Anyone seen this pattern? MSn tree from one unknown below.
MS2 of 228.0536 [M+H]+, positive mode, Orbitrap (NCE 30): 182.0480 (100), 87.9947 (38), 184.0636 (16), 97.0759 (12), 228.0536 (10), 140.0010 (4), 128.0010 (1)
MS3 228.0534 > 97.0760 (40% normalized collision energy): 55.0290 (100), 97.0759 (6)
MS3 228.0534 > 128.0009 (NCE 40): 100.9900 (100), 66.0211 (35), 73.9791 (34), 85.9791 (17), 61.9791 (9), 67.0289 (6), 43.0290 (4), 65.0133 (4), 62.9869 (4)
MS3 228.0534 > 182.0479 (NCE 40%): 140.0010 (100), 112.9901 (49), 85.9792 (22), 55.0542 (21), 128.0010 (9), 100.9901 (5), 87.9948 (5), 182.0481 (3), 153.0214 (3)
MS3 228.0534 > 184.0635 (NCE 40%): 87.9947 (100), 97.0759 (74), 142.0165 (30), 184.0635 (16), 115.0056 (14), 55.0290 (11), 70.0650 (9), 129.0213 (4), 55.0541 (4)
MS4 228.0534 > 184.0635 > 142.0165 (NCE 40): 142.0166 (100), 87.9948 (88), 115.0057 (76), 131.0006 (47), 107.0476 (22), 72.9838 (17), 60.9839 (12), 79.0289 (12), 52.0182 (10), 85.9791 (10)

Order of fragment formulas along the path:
C9H11ClN3O2+ -(C5H8O2)-> C4H3ClN3+
C9H11ClN3O2+ -(CH2O2)-> C8H9ClN3+
C9H11ClN3O2+ -(CO2)-> C8H11ClN3+ -(C3H6)-> C5H5ClN3+
Formula	C9H10ClN3O2
Smiles	O=C(O)c1nc(N2CCCC2)ncc1Cl
